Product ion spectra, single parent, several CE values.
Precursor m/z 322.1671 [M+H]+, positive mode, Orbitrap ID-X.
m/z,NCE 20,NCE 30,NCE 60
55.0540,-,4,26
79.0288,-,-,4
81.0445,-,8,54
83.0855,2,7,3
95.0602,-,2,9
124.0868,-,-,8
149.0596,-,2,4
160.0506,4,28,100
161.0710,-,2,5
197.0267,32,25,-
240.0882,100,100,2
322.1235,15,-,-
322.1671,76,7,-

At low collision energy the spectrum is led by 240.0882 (C12H10N5O+); at high energy, 160.0506 (C8H6N3O+) takes over.
1. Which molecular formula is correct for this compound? C18H19N5O
2. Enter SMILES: O=C(Nc1nc2ccccc2n1C1CCCCC1)c1ccncn1
